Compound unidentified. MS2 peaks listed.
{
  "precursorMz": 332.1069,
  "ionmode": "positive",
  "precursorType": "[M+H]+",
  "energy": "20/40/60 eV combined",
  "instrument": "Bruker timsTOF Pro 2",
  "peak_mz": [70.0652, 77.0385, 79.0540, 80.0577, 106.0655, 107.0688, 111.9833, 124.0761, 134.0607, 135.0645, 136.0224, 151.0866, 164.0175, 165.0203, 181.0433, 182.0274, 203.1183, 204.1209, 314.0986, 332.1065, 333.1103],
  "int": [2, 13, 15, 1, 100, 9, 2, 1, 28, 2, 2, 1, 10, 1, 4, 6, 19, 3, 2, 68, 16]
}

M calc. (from [M+H]+): 332.1069 - 1.0073 = 331.0996 Da
formula_candidates=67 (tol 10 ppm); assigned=C16H17N3O3S; error=+1.7 ppm; rdbe=10
Taking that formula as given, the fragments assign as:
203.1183 C12H15N2O+, loss of C4H3NO2S
182.0274 C8H8NO2S+, loss of C8H10N2O
181.0433 C8H9N2OS+, loss of C8H9NO2
164.0175 C8H6NOS+, loss of C8H12N2O2
134.0607 C8H8NO+, loss of C8H10N2O2S
106.0655 C7H8N+, loss of C9H10N2O3S
77.0385 C6H5+, loss of C10H13N3O3S
Fragment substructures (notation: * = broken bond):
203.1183 *C1CCCN1C(=O)c1ncc(C)cc1C
182.0274 *CCCC(*)c1nc(C(=O)O)cs1
134.0607 *C(=O)c1ncc(C)cc1C
106.0655 *c1ncc(C)cc1C
Result: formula C16H17N3O3S, SMILES Cc1cnc(C(=O)N2CCCC2c2nc(C(=O)O)cs2)c(C)c1
